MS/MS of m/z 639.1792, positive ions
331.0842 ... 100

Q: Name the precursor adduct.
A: [2M+Na]+
Q: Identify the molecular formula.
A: C13H16N4O3S
Q: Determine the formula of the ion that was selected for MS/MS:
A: C26H32N8NaO6S2+
Q: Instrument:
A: Bruker timsTOF Pro 2
Q: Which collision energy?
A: stepped 20/40/60 eV
Q: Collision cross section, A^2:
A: 236.8
